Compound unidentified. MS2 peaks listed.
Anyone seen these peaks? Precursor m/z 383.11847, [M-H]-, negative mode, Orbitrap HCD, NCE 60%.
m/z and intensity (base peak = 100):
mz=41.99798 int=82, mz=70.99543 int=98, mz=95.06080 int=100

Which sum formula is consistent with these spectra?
C19H20N4O3S
Enter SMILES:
COC(=O)c1ccc(C(=O)NCCc2csc(-n3nc(C)cc3C)n2)cc1
